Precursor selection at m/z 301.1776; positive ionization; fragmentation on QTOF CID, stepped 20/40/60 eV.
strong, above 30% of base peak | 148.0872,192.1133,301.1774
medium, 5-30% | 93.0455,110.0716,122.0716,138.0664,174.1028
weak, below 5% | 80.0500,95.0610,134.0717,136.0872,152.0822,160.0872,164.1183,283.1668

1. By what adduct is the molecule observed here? [M+H]+
2. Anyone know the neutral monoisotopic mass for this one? 300.1699
3. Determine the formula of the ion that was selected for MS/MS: C15H21N6O+
4. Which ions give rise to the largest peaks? 192.1133 C10H14N3O+, 174.1028 C10H12N3+, 148.0872 C8H10N3+, 122.0716 C6H8N3+, 110.0716 C5H8N3+
5. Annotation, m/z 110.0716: C5H8N3+
6. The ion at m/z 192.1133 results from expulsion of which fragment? C5H7N3
7. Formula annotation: C15H20N6O
8. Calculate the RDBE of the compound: 9
9. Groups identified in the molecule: aniline nitrogen; pyrimidine
10. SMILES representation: Cc1ccnc(NCC2CCC(c3nc(C4CC4)n[nH]3)O2)n1
11. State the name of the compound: N-{[(2R,5S)-5-(3-cyclopropyl-1H-1,2,4-triazol-5-yl)oxolan-2-yl]methyl}-4-methylpyrimidin-2-amine
